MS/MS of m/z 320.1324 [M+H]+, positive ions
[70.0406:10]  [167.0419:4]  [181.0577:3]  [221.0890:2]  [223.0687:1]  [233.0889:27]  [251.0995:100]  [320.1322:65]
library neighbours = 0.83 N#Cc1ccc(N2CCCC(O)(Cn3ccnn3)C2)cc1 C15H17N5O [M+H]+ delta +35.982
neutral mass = 319.1245
candidate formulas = C12H24F3NOS2 (-0.1 ppm), C15H15F2N5O (+2.1 ppm), C12H22ClN5OS (+5.5 ppm), C12H25ClF2NO2P (-8.9 ppm); 41 CHNOPSFCl formulas within 10 ppm
formula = C15H15F2N5O
fragments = 251.0995 C13H13F2N2O+; 233.0889 C13H11F2N2+; 167.0419 C8H5F2N2+; 70.0406 C2H4N3+
groups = alcohol, aniline nitrogen, nitrile, benzene ring, piperidine, aryl fluoride
smiles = N#Cc1cc(F)c(N2CCCC(O)(Cn3ccnn3)C2)c(F)c1
instrument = Bruker timsTOF Pro 2
collision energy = 20 eV
ccs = 177.8
